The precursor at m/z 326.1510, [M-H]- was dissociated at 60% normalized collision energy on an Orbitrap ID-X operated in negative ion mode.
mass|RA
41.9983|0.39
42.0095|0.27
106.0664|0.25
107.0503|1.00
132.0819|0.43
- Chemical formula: C18H21N3O3
- Annotate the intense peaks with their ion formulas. 132.0819 C9H10N-; 107.0503 C7H7O-; 106.0664 C7H8N-; 41.9983 CNO-
- Degree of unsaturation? 10
- Structure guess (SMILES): Cc1ccc(OCC(=O)NCCCNC(=O)c2cccnc2)cc1
